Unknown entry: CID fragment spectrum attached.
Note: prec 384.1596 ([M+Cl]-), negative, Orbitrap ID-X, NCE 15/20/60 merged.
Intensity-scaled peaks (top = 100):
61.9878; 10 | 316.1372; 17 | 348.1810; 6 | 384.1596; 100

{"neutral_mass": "349.1903", "precursor_ion": "C20H23ClN5O-", "formula": "C20H23N5O", "rdbe": "12", "groups": "amide; benzene ring", "smiles": "CCC(C(=O)NCCNc1ccc(-n2cccc2)nn1)c1ccccc1"}
